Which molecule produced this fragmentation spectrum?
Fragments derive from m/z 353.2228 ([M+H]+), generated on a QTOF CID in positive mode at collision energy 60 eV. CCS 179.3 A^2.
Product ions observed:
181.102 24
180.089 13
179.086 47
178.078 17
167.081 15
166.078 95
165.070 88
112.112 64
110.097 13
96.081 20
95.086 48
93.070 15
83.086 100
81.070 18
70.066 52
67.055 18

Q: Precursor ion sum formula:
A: C22H29N2O2+
Q: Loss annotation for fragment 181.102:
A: C8H16N2O2
Q: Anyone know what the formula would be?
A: C22H28N2O2
Q: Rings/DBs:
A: 10
Q: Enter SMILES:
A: CC1(O)CCCN(C(=O)NCCc2cccc(-c3ccccc3)c2)CC1
